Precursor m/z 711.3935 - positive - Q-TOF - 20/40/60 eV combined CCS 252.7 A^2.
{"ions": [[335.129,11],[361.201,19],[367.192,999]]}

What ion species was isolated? [2M+Na]+
Neutral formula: C19H25FN4O
